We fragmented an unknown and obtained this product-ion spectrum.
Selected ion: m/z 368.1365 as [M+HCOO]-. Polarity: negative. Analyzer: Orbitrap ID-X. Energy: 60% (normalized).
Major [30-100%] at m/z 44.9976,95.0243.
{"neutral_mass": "323.1382", "formula": "C17H17N5O2", "groups": "amide; benzene ring; pyrazole", "smiles": "Cn1nc(-c2ccccc2)cc1C(=O)NCCn1ncccc1=O"}
